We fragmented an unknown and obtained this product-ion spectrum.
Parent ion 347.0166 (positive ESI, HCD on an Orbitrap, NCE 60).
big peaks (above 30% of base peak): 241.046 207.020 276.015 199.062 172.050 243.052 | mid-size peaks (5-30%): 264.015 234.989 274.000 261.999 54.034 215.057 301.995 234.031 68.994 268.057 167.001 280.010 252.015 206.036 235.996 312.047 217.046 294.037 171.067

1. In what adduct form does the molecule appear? [M+H]+
2. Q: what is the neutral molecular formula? C12H6ClF3N4O3
3. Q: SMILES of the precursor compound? O=C(O)c1cnn(-c2nc3cc(OC(F)(F)F)c(Cl)cc3[nH]2)c1
